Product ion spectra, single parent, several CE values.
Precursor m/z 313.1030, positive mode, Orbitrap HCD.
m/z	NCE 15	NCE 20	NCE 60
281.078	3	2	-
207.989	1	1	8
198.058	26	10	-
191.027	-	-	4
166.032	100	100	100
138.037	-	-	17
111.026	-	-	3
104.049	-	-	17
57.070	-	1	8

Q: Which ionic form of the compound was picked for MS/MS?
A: [M+H]+
Q: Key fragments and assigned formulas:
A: 198.058 C9H12NO2S+, 166.032 C8H8NOS+, 138.037 C7H8NS+
Q: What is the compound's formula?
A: C14H20N2O2S2
Q: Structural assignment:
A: CCCCNC(=S)Nc1sc2c(c1C(=O)OC)CCC2
